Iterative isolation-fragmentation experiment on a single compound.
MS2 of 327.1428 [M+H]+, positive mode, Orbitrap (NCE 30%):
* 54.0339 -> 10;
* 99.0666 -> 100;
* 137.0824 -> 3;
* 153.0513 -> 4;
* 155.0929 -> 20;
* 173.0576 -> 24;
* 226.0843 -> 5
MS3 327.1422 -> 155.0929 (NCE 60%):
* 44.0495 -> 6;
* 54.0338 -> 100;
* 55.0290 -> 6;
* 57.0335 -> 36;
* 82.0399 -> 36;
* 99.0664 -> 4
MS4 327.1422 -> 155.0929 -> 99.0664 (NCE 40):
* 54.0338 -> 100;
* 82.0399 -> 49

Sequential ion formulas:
C15H18F3N4O+ -(C9H7F3)-> C6H11N4O+ -(C3H4O)-> C3H7N4+
Formula	C15H17F3N4O
Smiles	C(F)(F)(F)c1ccc(C(C)n2cc(CNC(=O)CC)nn2)cc1
